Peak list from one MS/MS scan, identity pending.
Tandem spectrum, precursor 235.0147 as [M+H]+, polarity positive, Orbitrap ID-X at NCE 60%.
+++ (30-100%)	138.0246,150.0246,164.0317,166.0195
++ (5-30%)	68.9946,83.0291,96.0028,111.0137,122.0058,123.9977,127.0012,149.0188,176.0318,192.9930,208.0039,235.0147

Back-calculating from [M+H]+, 235.0147 - 1.0073 yields a neutral mass of 234.0074 Da.
The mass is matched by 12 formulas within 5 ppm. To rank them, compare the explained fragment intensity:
C8H5F3N2OS -0.2 ppm, 96%
C7H7ClF4O2 +1.5 ppm, 51%
C5H12ClFN2OS2 +4.5 ppm, 23%
Since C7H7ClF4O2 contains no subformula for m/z 122.0058, and C8H5F3N2OS yields C6H4NS+, the latter is preferred.
Note: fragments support C8H5F3N2OS best. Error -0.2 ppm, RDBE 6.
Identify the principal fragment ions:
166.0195 C7H6N2OS+, loss of CF3
150.0246 C7H6N2S+, loss of CF3O
138.0246 C6H6N2S+, loss of C2F3O
122.0058 C6H4NS+, loss of C2H2F3NO
68.9946 CF3+, loss of C7H6N2OS
Cleaved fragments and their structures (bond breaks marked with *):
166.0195 *Oc1ccc2nc(N)sc2c1
150.0246 *c1ccc2nc(N)sc2c1
68.9946 *C(F)(F)F
Identified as riluzole (C8H5F3N2OS); SMILES: Nc1nc2ccc(OC(F)(F)F)cc2s1
